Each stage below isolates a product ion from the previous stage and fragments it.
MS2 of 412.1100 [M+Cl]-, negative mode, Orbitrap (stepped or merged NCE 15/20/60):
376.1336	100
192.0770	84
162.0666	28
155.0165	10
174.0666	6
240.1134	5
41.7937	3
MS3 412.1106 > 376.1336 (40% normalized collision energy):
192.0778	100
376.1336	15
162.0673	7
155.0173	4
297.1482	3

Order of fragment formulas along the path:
C18H23ClN3O4S- -(ClH)-> C18H22N3O4S-
Question: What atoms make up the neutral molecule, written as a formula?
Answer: C18H23N3O4S
Question: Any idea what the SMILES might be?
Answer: CCc1ccc(S(C)(=O)=O)cc1C(=O)Nc1cc(C2CCOCC2)[nH]n1
